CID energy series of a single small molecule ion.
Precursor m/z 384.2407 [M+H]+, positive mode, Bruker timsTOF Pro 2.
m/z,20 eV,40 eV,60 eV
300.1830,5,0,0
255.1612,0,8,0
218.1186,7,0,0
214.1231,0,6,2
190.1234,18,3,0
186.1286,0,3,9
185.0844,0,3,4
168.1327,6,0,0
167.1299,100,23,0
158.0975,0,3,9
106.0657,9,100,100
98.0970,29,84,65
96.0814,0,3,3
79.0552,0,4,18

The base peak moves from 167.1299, C8H15N4+, at the lowest energy to 106.0657, C7H8N+, at the highest.
Fragments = 190.1234 C12H16NO+; 167.1299 C8H15N4+; 106.0657 C7H8N+; 98.0970 C6H12N+; 79.0552 C6H7+
Formula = C21H29N5O2
Smiles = CC(C)CC(=O)NC(C(=O)N1CCC(Cn2ccnn2)CC1)c1ccccc1
Name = 3-methyl-N-(2-oxo-1-phenyl-2-{4-[(1H-1,2,3-triazol-1-yl)methyl]piperidin-1-yl}ethyl)butanamide
